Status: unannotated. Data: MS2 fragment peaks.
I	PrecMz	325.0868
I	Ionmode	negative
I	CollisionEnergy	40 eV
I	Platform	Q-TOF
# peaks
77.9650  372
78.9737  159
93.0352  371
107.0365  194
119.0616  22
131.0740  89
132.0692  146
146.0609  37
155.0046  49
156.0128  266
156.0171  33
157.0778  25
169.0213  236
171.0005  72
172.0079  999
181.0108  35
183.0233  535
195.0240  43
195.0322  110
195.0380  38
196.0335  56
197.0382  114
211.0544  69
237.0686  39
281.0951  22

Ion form [M-H]-; neutral M computed as 325.0868 + 1.0073 = 326.0941.
Against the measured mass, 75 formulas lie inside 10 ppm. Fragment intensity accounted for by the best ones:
C13H16FN4O3P -1.0 ppm, 89%
C14H18N2O5S +1.3 ppm, 98%
C11H19FN2O6S -2.2 ppm, 89%
C9H19ClN6O3S +4.0 ppm, 94%
The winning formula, C14H18N2O5S, shows a +1.3 ppm deviation and RDBE 7.
Interpretation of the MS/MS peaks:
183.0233 C7H7N2O2S-, loss of C7H10O3
172.0079 C6H6NO3S-, loss of C8H11NO2
156.0128 C6H6NO2S-, loss of C8H11NO3
93.0352 C6H5O-, loss of C8H12N2O4S
77.9650 NO2S-, loss of C14H17NO3
Substructure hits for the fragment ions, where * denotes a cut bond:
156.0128 *c1ccc(S(N)(=O)=O)cc1*
77.9650 *S(N)(=O)=O
Everything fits c1cc(N2CCOC(C3CC3)C2)c(C(=O)O)cc1S(N)(=O)=O, a C14H18N2O5S molecule.
